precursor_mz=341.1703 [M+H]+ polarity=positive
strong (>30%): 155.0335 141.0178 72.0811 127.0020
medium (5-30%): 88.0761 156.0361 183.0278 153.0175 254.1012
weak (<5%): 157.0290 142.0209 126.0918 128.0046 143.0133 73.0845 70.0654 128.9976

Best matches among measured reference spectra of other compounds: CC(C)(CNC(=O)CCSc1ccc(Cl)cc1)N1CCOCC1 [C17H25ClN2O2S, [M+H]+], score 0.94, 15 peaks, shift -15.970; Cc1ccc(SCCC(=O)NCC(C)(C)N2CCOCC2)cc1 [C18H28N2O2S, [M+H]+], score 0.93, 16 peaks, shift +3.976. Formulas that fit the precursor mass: C16H30ClFO2S (-2.6 ppm), C17H25FN2O2S (+2.8 ppm), C17H22F2N2O3 (+9.3 ppm); 46 CHNOPSFCl formulas within 10 ppm. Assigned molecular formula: C17H25FN2O2S. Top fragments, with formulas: 155.0335 C8H8FS+; 141.0178 C7H6FS+; 127.0020 C6H4FS+; 88.0761 C4H10NO+; 72.0811 C4H10N+. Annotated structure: c1cc(SCCC(=O)NCC(C)(C)N2CCOCC2)ccc1F. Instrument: Bruker timsTOF Pro 2. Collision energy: 40 eV. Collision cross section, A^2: 177.6.
